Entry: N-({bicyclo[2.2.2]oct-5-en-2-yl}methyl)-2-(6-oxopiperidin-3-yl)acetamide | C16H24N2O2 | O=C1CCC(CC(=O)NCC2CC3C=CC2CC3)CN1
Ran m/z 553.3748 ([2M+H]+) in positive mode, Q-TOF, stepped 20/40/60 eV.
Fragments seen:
#m/z;INTENSITY
277.1913;100
157.0976;7
140.0708;6
138.1280;9
121.1015;7
96.0449;5
